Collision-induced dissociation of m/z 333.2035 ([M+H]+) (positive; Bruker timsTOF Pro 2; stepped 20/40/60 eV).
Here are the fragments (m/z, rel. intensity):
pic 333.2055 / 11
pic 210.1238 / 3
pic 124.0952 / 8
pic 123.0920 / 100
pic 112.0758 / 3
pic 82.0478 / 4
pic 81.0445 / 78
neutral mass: 332.1961
candidate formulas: C18H27F3O2 (-0.3 ppm), C16H24N6O2 (+0.5 ppm), C21H26F2O (+3.2 ppm), C20H28O4 (-7.6 ppm); 25 CHNOPSFCl formulas within 10 ppm
formula: C16H24N6O2
fragments: 123.0920 C7H11N2+, 112.0758 C6H10NO+, 81.0445 C4H5N2+
smiles: n1c(C)noc1C1(NC(C)=O)CCN(Cc2cnn(C(C)C)c2)C1
